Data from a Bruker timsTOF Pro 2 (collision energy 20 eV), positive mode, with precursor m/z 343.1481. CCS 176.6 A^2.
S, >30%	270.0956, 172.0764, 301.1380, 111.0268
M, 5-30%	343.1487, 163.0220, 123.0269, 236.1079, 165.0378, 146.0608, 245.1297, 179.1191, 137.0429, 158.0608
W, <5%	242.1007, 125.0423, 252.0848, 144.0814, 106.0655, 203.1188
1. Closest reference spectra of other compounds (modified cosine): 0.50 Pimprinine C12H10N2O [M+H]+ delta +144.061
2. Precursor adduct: [M+H]+
3. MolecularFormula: C19H22N2O2S
4. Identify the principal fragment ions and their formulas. 301.1380 C17H21N2OS+; 270.0956 C16H16NOS+; 172.0764 C11H10NO+
5. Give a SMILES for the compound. CC(=O)N(C)Cc1cccc(NC(=O)C2CC2c2ccc(C)s2)c1
